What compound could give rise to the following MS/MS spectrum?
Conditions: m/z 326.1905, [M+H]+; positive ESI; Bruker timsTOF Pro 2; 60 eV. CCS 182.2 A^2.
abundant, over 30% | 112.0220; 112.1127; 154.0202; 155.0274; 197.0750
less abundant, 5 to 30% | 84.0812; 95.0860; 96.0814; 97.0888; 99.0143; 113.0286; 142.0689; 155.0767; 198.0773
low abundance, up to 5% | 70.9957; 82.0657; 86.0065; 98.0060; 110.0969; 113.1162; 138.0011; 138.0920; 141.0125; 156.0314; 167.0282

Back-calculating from [M+H]+, 326.1905 - 1.0073 yields a neutral mass of 325.1832 Da.
Formula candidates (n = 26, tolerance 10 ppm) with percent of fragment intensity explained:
C16H27N3O2S +2.5 ppm, 94%
C14H29FNO4P +4.3 ppm, 65%
C11H28ClN7S +5.2 ppm, 61%
C9H24FN9OS +7.3 ppm, 69%
In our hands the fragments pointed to C16H27N3O2S: +2.5 ppm, RDBE 5.
Interpretation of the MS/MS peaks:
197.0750 C9H13N2OS+, loss of C7H15NO
154.0202 C6H6N2OS+, loss of C10H22NO
112.1127 C7H14N+, loss of C9H14N2O2S
112.0220 C5H6NS+, loss of C11H22N2O2
96.0814 C6H10N+, loss of C10H18N2O2S
Explained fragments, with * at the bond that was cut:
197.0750 *C(=O)NCc1cnc(CC(C)C)s1
154.0202 *Cc1ncc(CNC(*)=O)s1
112.1127 *N1CCCC1C(*)(C)C
112.0220 *Cc1cnc(C*)s1
These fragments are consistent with 2-(2-hydroxypropan-2-yl)-N-{[2-(2-methylpropyl)-1,3-thiazol-5-yl]methyl}pyrrolidine-1-carboxamide, C16H27N3O2S (C1CCN(C(=O)NCc2cnc(CC(C)C)s2)C1C(C)(C)O).
